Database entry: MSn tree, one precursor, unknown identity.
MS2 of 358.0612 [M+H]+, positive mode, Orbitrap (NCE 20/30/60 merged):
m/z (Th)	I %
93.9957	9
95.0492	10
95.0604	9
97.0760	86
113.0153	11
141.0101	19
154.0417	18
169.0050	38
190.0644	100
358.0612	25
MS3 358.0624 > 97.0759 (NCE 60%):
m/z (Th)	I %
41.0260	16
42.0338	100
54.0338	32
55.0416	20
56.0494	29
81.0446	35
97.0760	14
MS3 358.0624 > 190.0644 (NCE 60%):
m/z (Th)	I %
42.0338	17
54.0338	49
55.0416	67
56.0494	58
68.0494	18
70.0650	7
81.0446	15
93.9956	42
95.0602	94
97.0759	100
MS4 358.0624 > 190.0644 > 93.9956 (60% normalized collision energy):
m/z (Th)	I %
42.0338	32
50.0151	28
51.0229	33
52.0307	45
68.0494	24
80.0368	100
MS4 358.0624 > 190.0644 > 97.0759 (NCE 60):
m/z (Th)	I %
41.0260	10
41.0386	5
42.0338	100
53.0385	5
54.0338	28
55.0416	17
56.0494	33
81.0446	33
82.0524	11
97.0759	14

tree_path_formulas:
C14H17ClN3O4S+ -(C9H8ClNO4S)-> C5H9N2+
C14H17ClN3O4S+ -(C8H5ClO2)-> C6H12N3O2S+ -(C5H8N2)-> CH4NO2S+
C14H17ClN3O4S+ -(C8H5ClO2)-> C6H12N3O2S+ -(CH3NO2S)-> C5H9N2+
formula: C14H16ClN3O4S
smiles: Cc1cnn(C)c1S(=O)(=O)N(C)C(C(=O)O)c1ccccc1Cl
